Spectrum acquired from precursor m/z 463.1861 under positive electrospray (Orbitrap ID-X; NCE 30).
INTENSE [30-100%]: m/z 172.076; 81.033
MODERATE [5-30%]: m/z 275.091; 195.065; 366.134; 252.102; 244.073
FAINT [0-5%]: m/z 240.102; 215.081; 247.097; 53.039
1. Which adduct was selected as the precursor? [M+H]+
2. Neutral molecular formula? C26H26N2O6
3. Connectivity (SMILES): c1coc(CN(Cc2cc3ccc(C)cc3[nH]c2=O)C(=O)c2cc(OC)c(OC)c(OC)c2)c1
4. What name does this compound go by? N-(2-furylmethyl)-N-[(2-hydroxy-7-methyl-3-quinolinyl)methyl]-3,4,5-trimethoxybenzamide
